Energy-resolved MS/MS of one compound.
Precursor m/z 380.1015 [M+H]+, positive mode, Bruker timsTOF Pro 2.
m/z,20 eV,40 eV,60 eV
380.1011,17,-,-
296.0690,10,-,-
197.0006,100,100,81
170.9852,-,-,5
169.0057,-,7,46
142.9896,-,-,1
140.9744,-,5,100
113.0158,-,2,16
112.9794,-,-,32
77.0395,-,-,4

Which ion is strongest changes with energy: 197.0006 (C9H6ClO3+) at the low end, 140.9744 (C6H2ClO2+) at the high end.
Fragments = 197.0006 C9H6ClO3+, 169.0057 C8H6ClO2+, 140.9744 C6H2ClO2+, 113.0158 C6H6Cl+, 112.9794 C5H2ClO+
Formula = C17H18ClN3O5
Smiles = COC1CC(c2nnc(C)o2)N(C(=O)c2cc(Cl)c3c(c2)OCCO3)C1
